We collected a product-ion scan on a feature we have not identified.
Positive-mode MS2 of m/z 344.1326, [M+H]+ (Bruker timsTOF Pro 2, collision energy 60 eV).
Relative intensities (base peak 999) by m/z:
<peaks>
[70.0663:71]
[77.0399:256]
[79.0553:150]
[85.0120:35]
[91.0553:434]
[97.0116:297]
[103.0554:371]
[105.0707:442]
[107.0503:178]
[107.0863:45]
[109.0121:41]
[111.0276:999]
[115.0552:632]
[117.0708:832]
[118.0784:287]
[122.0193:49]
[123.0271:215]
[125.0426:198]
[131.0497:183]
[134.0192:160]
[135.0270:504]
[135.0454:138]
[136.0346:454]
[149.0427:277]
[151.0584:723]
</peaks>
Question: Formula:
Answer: C19H21NO3S
Question: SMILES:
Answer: Cc1ccc(C2CCCN2C(=O)CCc2ccc(C(=O)O)cc2)s1
